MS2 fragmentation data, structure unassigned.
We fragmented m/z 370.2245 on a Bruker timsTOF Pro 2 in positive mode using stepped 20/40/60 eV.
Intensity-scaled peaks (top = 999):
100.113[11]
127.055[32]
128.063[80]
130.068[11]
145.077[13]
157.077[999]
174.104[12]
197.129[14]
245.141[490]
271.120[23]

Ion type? [M+H]+
What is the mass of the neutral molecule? 369.2165
Report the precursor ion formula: C20H28N5O2+
Interpreted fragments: 245.141 C13H17N4O+, 157.077 C10H9N2+
How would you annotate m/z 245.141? C13H17N4O+
Mass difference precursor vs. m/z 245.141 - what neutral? C7H11NO
Assigned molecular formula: C20H27N5O2
What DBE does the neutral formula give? 10
Functional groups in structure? amide; urea; benzene ring; pyrazole
Name: 3-[(cyclohexylcarbamoyl)amino]-N-{[4-(1H-pyrazol-5-yl)phenyl]methyl}propanamide
Which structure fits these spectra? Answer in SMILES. O=C(CCNC(=O)NC1CCCCC1)NCc1ccc(-c2ccn[nH]2)cc1
